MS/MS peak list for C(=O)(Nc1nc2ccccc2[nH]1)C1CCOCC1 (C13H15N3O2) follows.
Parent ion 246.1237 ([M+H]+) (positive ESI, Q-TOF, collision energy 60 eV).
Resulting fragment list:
80.0504 6
92.0501 44
107.0612 12
117.0451 5
132.0559 2
133.0638 7
134.0720 100
160.0510 4
